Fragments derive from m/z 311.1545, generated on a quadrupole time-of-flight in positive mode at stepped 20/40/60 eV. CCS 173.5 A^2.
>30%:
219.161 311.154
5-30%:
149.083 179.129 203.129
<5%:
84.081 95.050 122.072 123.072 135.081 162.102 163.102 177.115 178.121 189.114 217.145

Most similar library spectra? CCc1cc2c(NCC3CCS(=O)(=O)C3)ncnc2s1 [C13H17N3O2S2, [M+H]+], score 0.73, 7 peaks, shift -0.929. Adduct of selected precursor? [M+H]+. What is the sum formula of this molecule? C14H22N4O2S. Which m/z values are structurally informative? 84.081 = tetrahydropyridinium (piperidine type). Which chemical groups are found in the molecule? sulfone, piperidine, pyrimidine. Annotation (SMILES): O=S1(=O)CCCC1CNc1cc(N2CCCCC2)ncn1.
